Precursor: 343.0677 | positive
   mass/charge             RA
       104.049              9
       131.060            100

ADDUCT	[M+H]+
NEUTRAL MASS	342.0609
FORMULA	C16H14N4OS2
FRAGMENTS	131.060 C8H7N2+
SMILES	Cc1cc2c(=O)n(C)c(SCc3nc4ccccc4[nH]3)nc2s1
INSTRUMENT	Orbitrap ID-X
COLLISION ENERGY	60% (normalized)
